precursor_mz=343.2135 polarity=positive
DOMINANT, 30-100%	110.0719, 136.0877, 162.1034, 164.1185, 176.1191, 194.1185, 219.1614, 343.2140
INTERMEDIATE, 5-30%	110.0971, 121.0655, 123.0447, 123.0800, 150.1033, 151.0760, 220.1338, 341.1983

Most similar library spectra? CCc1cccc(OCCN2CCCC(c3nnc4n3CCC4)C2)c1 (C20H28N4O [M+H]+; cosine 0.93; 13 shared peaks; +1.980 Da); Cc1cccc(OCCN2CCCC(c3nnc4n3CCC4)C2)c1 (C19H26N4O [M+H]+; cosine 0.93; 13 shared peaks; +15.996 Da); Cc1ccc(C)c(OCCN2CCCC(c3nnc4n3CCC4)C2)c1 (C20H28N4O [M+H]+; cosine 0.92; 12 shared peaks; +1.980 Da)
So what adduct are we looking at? [M+H]+
Formula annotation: C19H26N4O2
Which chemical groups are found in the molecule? methoxy, tertiary amine, benzene ring, piperidine
Molecular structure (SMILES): COc1ccccc1OCCN1CCCC(c2nnc3n2CCC3)C1
Record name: 1-[2-(2-methoxyphenoxy)ethyl]-3-{5H,6H,7H-pyrrolo[2,1-c][1,2,4]triazol-3-yl}piperidine
Instrument: Bruker timsTOF Pro 2
CE: 40 eV
Collision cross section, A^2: 181.5
